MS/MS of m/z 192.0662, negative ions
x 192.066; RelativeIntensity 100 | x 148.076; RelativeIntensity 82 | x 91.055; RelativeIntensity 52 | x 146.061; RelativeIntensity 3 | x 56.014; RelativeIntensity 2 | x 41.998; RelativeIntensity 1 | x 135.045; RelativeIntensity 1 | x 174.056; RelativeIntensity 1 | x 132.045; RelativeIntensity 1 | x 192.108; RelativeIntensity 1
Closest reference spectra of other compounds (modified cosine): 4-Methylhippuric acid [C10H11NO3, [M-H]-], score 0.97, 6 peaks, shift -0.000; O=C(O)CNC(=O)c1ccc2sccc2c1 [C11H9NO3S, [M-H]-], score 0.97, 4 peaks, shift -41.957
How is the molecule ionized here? [M-H]-
What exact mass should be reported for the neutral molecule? 193.0739
Which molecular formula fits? C10H11NO3
MS2 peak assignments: 148.076 C9H10NO-, 91.055 C7H7-
Structural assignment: Cc1ccccc1C(=O)NCC(=O)O
Which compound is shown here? 2-Methylhippuric acid
Which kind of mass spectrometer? Orbitrap ID-X, MSn scans merged into one pseudo-MS2
CE: stepped or merged NCE 20/30/40/60
